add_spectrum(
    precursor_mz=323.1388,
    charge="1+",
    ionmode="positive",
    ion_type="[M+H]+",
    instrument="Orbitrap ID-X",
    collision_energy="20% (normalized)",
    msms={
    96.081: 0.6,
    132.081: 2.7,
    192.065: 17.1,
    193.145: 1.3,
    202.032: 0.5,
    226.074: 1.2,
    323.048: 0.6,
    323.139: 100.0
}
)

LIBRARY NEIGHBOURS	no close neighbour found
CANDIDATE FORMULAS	C11H19F5N2O3 (-0.2 ppm), C19H18N2O3 (-0.7 ppm), C10H20FN6O3P (-1.0 ppm), C14H27ClN2S2 (+3.4 ppm); 24 CHNOPSFCl formulas within 5 ppm
FORMULA	C19H18N2O3
NAME	6,7-dimethoxy-2-(4-methylphenyl)-3,3a-dihydro-8H-pyrazolo[5,1-a]isoindol-8-one
SMILES	COc1ccc2c(c1OC)C(=O)N1N=C(c3ccc(C)cc3)CC21
